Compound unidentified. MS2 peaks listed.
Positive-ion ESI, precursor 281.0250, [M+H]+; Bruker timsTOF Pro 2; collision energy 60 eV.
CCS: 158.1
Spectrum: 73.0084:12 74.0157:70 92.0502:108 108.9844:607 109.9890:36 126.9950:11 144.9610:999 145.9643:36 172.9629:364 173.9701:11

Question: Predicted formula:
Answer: C13H10Cl2N2O
Question: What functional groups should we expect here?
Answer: amide; benzene ring; pyridine; aryl chloride
Question: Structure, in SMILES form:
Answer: Cc1ccnc(NC(=O)c2cc(Cl)ccc2Cl)c1
